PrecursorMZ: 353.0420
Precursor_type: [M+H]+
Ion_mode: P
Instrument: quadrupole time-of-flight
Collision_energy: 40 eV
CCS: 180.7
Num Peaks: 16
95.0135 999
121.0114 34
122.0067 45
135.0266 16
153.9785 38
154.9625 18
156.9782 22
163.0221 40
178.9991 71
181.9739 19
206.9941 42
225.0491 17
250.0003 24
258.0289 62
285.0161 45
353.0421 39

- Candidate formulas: C18H12N2O2S2 (+2.0 ppm), C11H15ClFN4O2PS (+6.1 ppm), C20H13ClO2S (+6.4 ppm), C9H7F3N6O6 (-9.1 ppm), C11H19ClF2O4S2 (-9.7 ppm); 155 CHNOPSFCl formulas within 10 ppm
- Which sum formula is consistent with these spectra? C18H12N2O2S2
- Which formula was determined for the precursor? C18H13N2O2S2+
- Assigned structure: O=C(Nc1sc(-c2ccccc2)nc1-c1cccs1)c1ccco1
